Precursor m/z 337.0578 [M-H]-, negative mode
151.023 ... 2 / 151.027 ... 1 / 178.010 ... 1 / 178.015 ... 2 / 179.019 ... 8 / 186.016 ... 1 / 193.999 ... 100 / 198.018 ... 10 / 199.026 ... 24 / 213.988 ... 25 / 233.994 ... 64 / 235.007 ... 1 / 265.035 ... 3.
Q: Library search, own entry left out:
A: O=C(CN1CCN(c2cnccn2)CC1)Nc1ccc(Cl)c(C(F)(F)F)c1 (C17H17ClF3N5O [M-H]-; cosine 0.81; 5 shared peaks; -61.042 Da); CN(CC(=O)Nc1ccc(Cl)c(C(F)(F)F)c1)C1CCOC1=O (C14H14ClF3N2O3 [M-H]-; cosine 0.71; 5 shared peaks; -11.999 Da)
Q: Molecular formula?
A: C13H14ClF3N2O3
Q: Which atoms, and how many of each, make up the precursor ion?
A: C13H13ClF3N2O3-
Q: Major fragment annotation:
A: 233.994 C9H4ClF3NO-; 213.988 C9H3ClF2NO-; 193.999 C7H4ClF3N-
Q: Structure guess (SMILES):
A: CC(C(=O)O)N(C)CC(=O)Nc1ccc(Cl)c(C(F)(F)F)c1
Q: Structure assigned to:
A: 2-[({[4-chloro-3-(trifluoromethyl)phenyl]carbamoyl}methyl)(methyl)amino]propanoic acid
Q: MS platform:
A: Bruker timsTOF Pro 2
Q: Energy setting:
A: 60 eV
Q: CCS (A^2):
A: 170.7
